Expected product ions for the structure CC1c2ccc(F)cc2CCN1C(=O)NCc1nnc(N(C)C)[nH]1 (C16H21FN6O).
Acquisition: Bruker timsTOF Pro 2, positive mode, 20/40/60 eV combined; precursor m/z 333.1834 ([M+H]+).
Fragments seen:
large (above 30% of base peak): [168.0887 [C6H10N5O+],125.0829,149.0770 [C10H10F+],109.0454 [C7H6F+],166.1033 [C10H13FN+]]
medium (5-30%): [150.0733 [C9H9FN+],333.1842 [C16H22FN6O+],134.0533 [C9H7F+]]
